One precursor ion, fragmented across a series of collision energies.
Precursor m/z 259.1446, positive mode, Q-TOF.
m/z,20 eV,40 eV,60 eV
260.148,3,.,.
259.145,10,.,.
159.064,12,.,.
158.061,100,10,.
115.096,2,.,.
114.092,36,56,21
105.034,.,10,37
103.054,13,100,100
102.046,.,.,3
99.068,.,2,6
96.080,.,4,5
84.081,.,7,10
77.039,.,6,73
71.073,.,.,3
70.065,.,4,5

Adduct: [M+H]+
Fragments: 158.061 C10H8NO+; 114.092 C6H12NO+; 84.081 C5H10N+; 77.039 C6H5+
Formula: C15H18N2O2
Smiles: CC1CN(Cc2ncc(-c3ccccc3)o2)CCO1
Name: 2-methyl-4-[(5-phenyl-1,3-oxazol-2-yl)methyl]morpholine
